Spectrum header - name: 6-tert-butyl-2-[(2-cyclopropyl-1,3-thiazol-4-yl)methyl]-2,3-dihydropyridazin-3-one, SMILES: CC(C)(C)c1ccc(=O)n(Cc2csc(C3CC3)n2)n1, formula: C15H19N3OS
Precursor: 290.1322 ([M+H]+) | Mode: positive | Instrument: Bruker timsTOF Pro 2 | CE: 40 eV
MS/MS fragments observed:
68.050; 5 | 70.995; 28 | 138.038; 100 | 140.034; 5
